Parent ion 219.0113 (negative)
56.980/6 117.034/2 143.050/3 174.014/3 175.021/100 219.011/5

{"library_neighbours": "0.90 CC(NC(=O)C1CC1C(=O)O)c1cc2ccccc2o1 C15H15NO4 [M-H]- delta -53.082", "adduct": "[M-H]-", "neutral_mass": "220.0194", "candidate_formulas": "C4H11ClFN2O3P (+2.7 ppm), C9H10F2S2 (-2.8 ppm), C11H8O3S (-3.8 ppm), C5H7F3O6 (-4.1 ppm), C9H2F2N4O (-5.0 ppm); 10 CHNOPSFCl formulas within 5 ppm", "formula": "C11H8O3S", "fragments": "175.021 C10H7OS-", "neutral_losses": "CO2 (carbon dioxide) to 175.021", "smiles": "O=C(O)c1ccc(-c2ccc(O)cc2)s1", "instrument": "Orbitrap ID-X", "collision_energy": "NCE 30%"}
